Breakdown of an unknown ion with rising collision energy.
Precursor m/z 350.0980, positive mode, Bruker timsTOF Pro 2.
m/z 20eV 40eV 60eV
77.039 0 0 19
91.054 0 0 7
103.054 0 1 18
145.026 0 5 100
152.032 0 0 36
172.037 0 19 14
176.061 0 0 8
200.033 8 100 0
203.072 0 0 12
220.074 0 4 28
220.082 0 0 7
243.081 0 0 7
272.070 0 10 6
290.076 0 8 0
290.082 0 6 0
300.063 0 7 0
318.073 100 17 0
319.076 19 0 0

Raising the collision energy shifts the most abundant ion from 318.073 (C17H11F3NO2+) to 145.026 (C7H4F3+).
Give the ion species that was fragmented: [M+H]+
Composition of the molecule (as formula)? C18H14F3NO3
Best-matching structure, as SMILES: COCc1c(C(=O)Nc2ccc(C(F)(F)F)cc2)oc2ccccc12
